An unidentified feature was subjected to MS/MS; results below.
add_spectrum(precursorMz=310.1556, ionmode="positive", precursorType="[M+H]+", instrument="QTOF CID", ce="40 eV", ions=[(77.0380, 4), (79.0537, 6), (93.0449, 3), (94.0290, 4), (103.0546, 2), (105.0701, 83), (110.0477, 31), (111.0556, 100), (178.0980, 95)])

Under [M+H]+, neutral M equals 310.1556 - 1.0073 = 309.1483 Da.
There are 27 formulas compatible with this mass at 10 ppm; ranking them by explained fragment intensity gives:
C15H20FN3O3 -1.8 ppm, 97%
C18H19N3O2 +1.9 ppm, 97%
C11H16FN9O +6.9 ppm, 97%
C15H23N3O2S -9.0 ppm, 97%
Parsimony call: C18H19N3O2 (+1.9 ppm, RDBE 11) beats C15H20FN3O3, which covers the fragments equally but needs more heteroatom kinds.
Working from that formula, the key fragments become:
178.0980 C9H12N3O+, loss of C9H8O
111.0556 C5H7N2O+, loss of C13H13NO
110.0477 C5H6N2O+, loss of C13H14NO
105.0701 C8H9+, loss of C10H11N3O2
94.0290 C5H4NO+, loss of C13H16N2O
79.0537 C6H7+, loss of C12H13N3O2
77.0380 C6H5+, loss of C12H15N3O2; phenyl
Which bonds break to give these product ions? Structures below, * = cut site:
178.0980 *Nc1ncccc1OCCCC#N
111.0556 *Nc1ncccc1O*
110.0477 *Nc1ncccc1O*
105.0701 *Cc1ccc(C)cc1
Everything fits Cc1ccc(CC(=O)Nc2ncccc2OCCCC#N)cc1, a C18H19N3O2 molecule.
